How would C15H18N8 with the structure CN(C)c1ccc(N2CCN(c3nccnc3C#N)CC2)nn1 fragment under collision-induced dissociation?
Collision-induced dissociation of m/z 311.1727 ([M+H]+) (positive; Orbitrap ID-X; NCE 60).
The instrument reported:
HIGH, > 30 %: 122.0710 [C6H8N3+] / 124.0866 [C6H10N3+] / 137.0820 [C6H9N4+] / 147.0663 [C7H7N4+] / 165.1134 [C8H13N4+]. MID, 5–30 %: 44.0493 [C2H6N+] / 46.0649 [C2H8N+] / 79.0287 [C4H3N2+] / 93.0444 [C5H5N2+] / 120.0553 [C6H6N3+] / 149.0820 [C7H9N4+] / 163.0978 [C8H11N4+].
